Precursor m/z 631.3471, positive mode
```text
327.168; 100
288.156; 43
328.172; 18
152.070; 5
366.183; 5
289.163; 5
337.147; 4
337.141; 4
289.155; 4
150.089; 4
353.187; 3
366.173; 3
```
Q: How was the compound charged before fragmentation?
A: [2M+Na]+
Q: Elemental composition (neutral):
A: C17H24N2O3
Q: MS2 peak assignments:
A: 327.168 C17H24N2NaO3+, 289.155 C16H21N2O3+, 152.070 C8H10NO2+, 150.089 C7H13NNaO+
Q: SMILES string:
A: COc1ccc(CNC(=O)N2CCOCC2C2CC2)cc1C
Q: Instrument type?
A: Bruker timsTOF Pro 2
Q: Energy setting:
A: 60 eV
Q: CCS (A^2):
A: 242.4
